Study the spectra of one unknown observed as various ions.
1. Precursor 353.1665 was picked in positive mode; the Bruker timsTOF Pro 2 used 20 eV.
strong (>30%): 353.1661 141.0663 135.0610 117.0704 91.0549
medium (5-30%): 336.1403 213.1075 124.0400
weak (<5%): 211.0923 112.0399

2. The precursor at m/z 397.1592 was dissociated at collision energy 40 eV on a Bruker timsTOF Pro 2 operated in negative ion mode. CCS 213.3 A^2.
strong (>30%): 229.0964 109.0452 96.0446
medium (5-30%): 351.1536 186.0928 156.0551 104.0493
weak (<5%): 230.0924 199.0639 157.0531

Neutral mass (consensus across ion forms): 352.1592 from 353.1665 as [M+H]+, 352.1610 from 397.1592 as [M+HCOO]-
Q: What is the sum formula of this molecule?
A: C21H21FN2O2
Q: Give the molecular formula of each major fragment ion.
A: from the [M+HCOO]- precursor, 351.1536 C21H20FN2O2-, 229.0964 C13H13N2O2-, 186.0928 C12H12NO-, 109.0452 C7H6F-, 96.0446 C5H6NO-
Q: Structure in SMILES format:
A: NCc1cc(C(=O)NC(CCc2cccc(F)c2)c2ccccc2)co1
